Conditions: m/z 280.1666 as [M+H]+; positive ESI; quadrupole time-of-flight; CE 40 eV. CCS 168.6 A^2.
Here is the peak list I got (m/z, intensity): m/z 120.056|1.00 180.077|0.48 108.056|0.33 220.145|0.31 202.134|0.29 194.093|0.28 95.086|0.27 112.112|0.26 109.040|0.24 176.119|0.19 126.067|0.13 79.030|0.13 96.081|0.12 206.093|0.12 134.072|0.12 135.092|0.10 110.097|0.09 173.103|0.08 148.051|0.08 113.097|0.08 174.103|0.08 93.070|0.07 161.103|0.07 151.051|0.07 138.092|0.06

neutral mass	279.1583
precursor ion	C14H22N3O3+
fragments	220.145 C12H18N3O+, 202.134 C12H16N3+, 180.077 C8H10N3O2+, 120.056 C6H6N3+, 108.056 C5H6N3+
formula	C14H21N3O3
groups	ester, alcohol, methoxy, aniline nitrogen, piperidine, pyrimidine
smiles	COC(=O)c1cc(C)nc(N2CCC(C(C)O)CC2)n1
